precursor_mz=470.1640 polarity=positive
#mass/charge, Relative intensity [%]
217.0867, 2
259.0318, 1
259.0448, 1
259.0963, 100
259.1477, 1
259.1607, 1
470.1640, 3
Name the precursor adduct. [M+H]+
Monoisotopic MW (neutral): 469.1559
Candidate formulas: C19H26F3NO9 (+1.6 ppm), C25H27NO6S (+1.7 ppm), C21H27NO11 (-3.6 ppm), C15H33FNO10PS (+4.4 ppm), C19H30Cl2FN3O5 (+4.4 ppm); 141 CHNOPSFCl formulas within 5 ppm
Identify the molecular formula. C25H27NO6S
Label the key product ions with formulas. 259.0963 C15H15O4+
Exam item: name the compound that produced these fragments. EiM07-20368
Suggested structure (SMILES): c1ccccc1CSCC(NC(=O)CCc1c(C)c2ccc(OC)c(C)c2oc1=O)C(=O)O
Which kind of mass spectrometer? Orbitrap ID-X
CE: NCE 15
